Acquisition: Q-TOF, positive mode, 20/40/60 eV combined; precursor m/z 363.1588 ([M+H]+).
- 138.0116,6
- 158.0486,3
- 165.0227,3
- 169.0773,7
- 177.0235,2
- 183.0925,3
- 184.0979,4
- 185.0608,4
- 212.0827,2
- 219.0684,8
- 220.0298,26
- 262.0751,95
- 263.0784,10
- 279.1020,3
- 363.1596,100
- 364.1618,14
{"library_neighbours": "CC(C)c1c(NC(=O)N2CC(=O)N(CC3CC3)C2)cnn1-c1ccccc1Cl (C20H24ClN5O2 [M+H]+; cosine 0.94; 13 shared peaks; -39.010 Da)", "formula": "C18H23ClN4O2", "precursor_ion": "C18H24ClN4O2+", "fragments": "262.0751 C13H13ClN3O+; 219.0684 C12H12ClN2+; 184.0979 C12H12N2+; 183.0925 C12H11N2+", "smiles": "CC(C)c1c(NC(=O)NC2(C)CCOC2)cnn1-c1ccccc1Cl"}
